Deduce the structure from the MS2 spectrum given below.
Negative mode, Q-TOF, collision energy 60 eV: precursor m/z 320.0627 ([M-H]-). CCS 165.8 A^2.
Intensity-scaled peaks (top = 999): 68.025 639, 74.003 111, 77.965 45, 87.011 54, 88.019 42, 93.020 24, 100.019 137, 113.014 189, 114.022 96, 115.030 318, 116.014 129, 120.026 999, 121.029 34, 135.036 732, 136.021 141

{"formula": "C13H12FN5O2S", "smiles": "N#Cc1c(F)cccc1S(=O)(=O)NC1CCCn2ncnc21"}
